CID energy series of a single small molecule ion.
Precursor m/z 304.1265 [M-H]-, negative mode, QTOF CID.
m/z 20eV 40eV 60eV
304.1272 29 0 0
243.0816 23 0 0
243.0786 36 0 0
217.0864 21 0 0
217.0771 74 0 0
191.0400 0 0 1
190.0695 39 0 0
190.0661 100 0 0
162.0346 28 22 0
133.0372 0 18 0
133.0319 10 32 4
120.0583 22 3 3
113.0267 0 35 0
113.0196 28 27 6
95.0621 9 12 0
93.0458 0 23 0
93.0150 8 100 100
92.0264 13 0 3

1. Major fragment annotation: 243.0816 C13H10FN3O-; 190.0695 C11H9FNO-; 133.0319 C8H4FN-; 113.0196 C6H3F2-; 93.0458 C5H5N2-; 93.0150 C6H2F-
2. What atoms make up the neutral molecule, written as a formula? C16H17F2N3O
3. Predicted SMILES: CCn1cc(C(=O)NC(c2cc(F)ccc2F)C2CC2)cn1
